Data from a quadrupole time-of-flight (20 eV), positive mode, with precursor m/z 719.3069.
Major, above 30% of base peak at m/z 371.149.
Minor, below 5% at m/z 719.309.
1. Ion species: [2M+Na]+
2. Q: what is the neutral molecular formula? C20H20N4O2
3. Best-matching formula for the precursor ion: C40H40N8NaO4+
4. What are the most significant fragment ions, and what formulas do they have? 371.149 C20H20N4NaO2+
